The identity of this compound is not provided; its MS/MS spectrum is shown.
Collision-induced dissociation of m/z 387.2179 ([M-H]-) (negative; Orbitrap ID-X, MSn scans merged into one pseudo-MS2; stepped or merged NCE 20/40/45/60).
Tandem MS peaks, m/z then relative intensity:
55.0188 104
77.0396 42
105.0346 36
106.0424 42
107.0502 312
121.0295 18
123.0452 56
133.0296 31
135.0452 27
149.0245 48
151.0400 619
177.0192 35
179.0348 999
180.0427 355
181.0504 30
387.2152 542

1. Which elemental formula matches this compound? C23H32O5
2. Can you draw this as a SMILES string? CC1CCC2C(=CCC(O)C2(C)C)C1(C)Cc1c(O)cc(CO)c(C=O)c1O
3. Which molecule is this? Myrothecisin D
